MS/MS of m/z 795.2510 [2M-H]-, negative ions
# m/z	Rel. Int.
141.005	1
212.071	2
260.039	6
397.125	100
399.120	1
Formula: C21H22N2O4S
Name: 4-({2-hydroxy-4-azatricyclo[4.2.1.0,3,7]nonan-4-yl}sulfonyl)-N-phenylbenzamide
Smiles: O=C(Nc1ccccc1)c1ccc(S(=O)(=O)N2CC3CC4CC3C2C4O)cc1
Instrument: Bruker timsTOF Pro 2
Collision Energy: 20/40/60 eV combined
Ccs: 266.9
